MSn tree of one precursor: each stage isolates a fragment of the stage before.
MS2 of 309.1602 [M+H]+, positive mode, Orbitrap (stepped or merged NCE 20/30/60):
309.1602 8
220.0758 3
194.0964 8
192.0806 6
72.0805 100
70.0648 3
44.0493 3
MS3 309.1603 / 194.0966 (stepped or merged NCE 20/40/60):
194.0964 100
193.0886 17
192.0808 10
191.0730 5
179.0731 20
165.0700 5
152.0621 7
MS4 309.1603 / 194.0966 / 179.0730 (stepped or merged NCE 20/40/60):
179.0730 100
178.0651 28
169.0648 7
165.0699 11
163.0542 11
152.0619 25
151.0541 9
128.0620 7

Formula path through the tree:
C19H21N2O2+, minus C5H9NO2 gives C14H12N+, minus CH3 gives C13H9N+
Elemental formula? C19H20N2O2. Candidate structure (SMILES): CN(C)CCOC(=O)C1c2ccccc2C=Cc2ncccc21.
